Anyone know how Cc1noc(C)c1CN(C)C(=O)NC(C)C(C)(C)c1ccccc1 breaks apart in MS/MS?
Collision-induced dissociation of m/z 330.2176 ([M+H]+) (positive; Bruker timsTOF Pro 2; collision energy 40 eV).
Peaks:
LOW ABUNDANCE: 75.0553, 79.0553, 190.1232
LESS ABUNDANT: 68.0501, 98.0603
ABUNDANT: 91.0548, 105.0703, 110.0604
